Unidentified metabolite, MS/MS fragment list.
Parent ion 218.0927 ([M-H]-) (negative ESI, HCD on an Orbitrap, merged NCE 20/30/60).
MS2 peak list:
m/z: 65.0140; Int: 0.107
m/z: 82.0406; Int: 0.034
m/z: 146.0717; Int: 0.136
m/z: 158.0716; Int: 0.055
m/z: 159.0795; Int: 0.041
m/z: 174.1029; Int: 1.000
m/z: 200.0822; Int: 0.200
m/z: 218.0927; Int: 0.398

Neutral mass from [M-H]-: 218.0927 + 1.0073 = 219.1000 Da.
Within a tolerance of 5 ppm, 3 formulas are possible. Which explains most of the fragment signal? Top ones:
C6H14ClN7 +0.3 ppm, 9%
C6H13F4N3O +2.3 ppm, 6%
C11H13N3O2 -3.7 ppm, 100%
The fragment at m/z 174.1029 argues against C6H14ClN7, since only C11H13N3O2 gives a fit, namely C10H12N3-.
Since C11H13N3O2 explains more fragment intensity than any rival, it was chosen (-3.7 ppm, RDBE 7).
Subformula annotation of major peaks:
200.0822 C11H10N3O-, loss of water (H2O)
174.1029 C10H12N3-, loss of carbon dioxide (CO2)
159.0795 C9H9N3-, loss of C2H3O2
158.0716 C9H8N3-, loss of acetic acid (C2H4O2)
146.0717 C8H8N3-, loss of C3H4O2
These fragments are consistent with 3-{5,7-dimethylpyrazolo[1,5-a]pyrimidin-6-yl}propanoic acid, C11H13N3O2 (Cc1nc2ccnn2c(C)c1CCC(=O)O).
